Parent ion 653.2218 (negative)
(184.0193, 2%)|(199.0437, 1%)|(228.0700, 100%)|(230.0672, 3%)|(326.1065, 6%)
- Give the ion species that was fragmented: [2M-H]-
- Give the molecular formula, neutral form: C15H21NO5S
- Precursor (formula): C30H41N2O10S2-
- Top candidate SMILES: COc1cc(C)c(S(=O)(=O)N(C)C2CC(C(=O)O)C2)c(C)c1
- Instrument: Bruker timsTOF Pro 2
- Collision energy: 60 eV
- Collision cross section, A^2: 248.8
